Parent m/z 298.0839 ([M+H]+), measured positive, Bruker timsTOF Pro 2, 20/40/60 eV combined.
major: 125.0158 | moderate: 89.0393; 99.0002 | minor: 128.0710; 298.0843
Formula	C14H16ClNO4
Smiles	c1cccc(Cl)c1COCC(=O)N1CCCC1C(=O)O
